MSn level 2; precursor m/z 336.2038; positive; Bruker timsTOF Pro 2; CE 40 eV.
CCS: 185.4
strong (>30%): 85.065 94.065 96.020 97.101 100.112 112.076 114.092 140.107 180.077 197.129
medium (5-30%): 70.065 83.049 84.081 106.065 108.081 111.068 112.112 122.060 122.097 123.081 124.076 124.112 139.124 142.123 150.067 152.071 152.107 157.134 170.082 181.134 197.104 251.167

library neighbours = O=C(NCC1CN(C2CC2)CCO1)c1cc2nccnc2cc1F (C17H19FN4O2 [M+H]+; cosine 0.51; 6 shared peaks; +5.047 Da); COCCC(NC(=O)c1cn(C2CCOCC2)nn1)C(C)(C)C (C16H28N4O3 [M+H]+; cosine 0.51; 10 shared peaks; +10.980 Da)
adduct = [M+H]+
candidate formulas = C16H25N5O3 (+2.3 ppm), C15H30ClN3O3 (-3.1 ppm), C14H22FN9 (-5.1 ppm), C10H26N9O2P (+5.4 ppm); 18 CHNOPSFCl formulas within 10 ppm
formula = C16H25N5O3
fragments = 180.077 C8H10N3O2+; 140.107 C8H14NO+; 114.092 C6H12NO+; 112.076 C6H10NO+; 100.112 C6H14N+; 97.101 C7H13+; 94.065 C6H8N+; 85.065 C5H9O+
groups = amide; lactam
smiles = CCC1(CC)CNC(=O)C1NC(=O)c1cn(C2CCOCC2)nn1
name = N-(4,4-diethyl-2-oxopyrrolidin-3-yl)-1-(oxan-4-yl)-1H-1,2,3-triazole-4-carboxamide
